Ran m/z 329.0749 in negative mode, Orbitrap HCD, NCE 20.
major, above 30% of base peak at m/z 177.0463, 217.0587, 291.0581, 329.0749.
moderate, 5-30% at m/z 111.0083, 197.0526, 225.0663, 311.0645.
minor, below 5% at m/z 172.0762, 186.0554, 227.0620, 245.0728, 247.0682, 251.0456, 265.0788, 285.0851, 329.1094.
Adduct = [M-H]-
Neutral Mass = 330.0827
Candidate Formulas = C12H24ClO4PS (+0.1 ppm), C14H13F3N2O4 (-1.7 ppm), C16H17ClF2O3 (-3.8 ppm); 40 CHNOPSFCl formulas within 5 ppm
Formula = C14H13F3N2O4
Smiles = FC(F)(F)CNC(=O)c1ccccc1NC(=O)C1CC1C(=O)O
